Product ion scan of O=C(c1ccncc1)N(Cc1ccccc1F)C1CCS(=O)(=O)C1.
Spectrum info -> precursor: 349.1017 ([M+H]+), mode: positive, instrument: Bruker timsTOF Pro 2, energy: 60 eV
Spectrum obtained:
79.042 48
80.050 40
83.030 18
93.058 26
94.066 54
105.045 24
109.046 100
147.056 17
CCS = 180.5
